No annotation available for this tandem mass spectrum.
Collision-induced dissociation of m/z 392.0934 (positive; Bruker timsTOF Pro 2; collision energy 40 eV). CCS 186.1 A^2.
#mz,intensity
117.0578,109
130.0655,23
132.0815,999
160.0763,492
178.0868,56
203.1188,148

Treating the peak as [M+H]+ leaves a neutral of 392.0934 - 1.0073 = 391.0861 Da.
159 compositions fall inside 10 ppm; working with C19H19Cl2N3O2 (+1.8 ppm; RDBE 11).
Formulas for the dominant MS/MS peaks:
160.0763 C10H10NO+, loss of C9H10Cl2N2O
132.0815 C9H10N+, loss of C10H10Cl2N2O2
117.0578 C8H7N+, loss of C11H13Cl2N2O2
Confirmed: CN(CC(=O)Nc1c(Cl)cccc1Cl)C(=O)C1CCCc2cccnc21 (C19H19Cl2N3O2).
